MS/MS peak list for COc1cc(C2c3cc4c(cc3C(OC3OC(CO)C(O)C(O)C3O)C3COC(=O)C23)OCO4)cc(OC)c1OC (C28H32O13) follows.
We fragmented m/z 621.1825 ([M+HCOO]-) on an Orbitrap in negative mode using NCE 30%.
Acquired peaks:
44.9978 20
59.0135 78
71.0135 87
73.0291 26
83.0135 13
85.0291 26
89.0241 42
99.0084 32
101.0241 100
113.0241 57
119.0347 19
161.0452 28
383.1116 24
395.1118 32
413.1222 15
